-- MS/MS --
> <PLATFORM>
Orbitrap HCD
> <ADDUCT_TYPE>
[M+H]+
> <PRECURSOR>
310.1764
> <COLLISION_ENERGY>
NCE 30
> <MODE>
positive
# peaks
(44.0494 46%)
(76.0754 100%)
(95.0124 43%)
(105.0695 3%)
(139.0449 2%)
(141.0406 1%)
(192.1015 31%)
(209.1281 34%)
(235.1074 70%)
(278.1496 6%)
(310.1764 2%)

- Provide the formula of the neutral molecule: C15H23N3O4
- Canonical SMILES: COCCNC(=O)NCC1CCN(C(=O)c2ccoc2)CC1
